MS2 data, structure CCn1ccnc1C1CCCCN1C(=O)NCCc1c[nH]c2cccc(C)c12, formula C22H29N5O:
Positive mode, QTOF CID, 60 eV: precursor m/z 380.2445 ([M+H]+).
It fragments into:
**s (over 30%)** 97.076 [C5H9N2+]
**m (5 to 30%)** 69.045 [C3H5N2+],84.081 [C5H10N+],121.077 [C7H9N2+],135.093 [C8H11N2+],158.097 [C11H12N+],163.124 [C10H15N2+],206.130 [C11H16N3O+]
**w (up to 5%)** 82.053 [C4H6N2+],107.061 [C6H7N2+],143.074 [C10H9N+]
CCS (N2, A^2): 183.7
